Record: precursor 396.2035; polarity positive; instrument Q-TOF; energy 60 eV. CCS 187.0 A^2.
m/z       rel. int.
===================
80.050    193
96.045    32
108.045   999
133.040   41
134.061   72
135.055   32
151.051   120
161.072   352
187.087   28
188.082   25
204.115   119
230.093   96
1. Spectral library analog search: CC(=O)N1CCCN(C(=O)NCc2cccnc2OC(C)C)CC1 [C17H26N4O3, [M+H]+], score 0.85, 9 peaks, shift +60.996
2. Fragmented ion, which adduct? [M+H]+
3. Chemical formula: C21H25N5O3
4. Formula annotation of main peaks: 204.115 C11H14N3O+, 161.072 C9H9N2O+, 151.051 C7H7N2O2+, 108.045 C6H6NO+, 80.050 C5H6N+
5. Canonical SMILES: CCCOc1ccc(CNC(=O)N2CCN(c3nc4ccccc4o3)CC2)cn1
